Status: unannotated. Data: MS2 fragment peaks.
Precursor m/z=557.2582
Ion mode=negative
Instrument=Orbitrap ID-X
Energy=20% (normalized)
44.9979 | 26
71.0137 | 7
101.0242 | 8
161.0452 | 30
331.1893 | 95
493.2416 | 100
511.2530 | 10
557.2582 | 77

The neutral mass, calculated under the [M+HCOO]- assumption, is 557.2582 - 44.9982 = 512.2600 Da.
Filtering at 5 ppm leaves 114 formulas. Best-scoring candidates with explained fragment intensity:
C28H34F2N4O3 +0.2 ppm, 100%
C26H36F4N4S +0.6 ppm, 100%
C30H40O5S +0.7 ppm, 100%
C23H32N10O4 -1.6 ppm, 100%
C26H40O10 -4.2 ppm, 100%
Coverage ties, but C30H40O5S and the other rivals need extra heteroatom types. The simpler C26H40O10 is right (-4.2 ppm; RDBE 7).
Peak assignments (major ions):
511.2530 C26H39O10-, loss of formic acid from the adduct (CH2O2)
493.2416 C26H37O9-, loss of CH4O3
331.1893 C20H27O4-, loss of C7H14O8
161.0452 C6H9O5-, loss of C21H32O7
101.0242 C4H5O3-, loss of C23H36O9
71.0137 C3H3O2-, loss of C24H38O10
44.9979 CHO2-, loss of C26H40O10
State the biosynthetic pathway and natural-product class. Terpenoids > Diterpenoids > Labdane diterpenoids
Found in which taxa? Andrographis paniculata
Name: 3-O-beta-D-Glucopyranosylandrographolide; Formula: C26H40O10; SMILES: C=C1CCC2C(C)(CO)C(OC3OC(CO)C(O)C(O)C3O)CCC2(C)C1CC=C1C(=O)OCC1O
Stereochemical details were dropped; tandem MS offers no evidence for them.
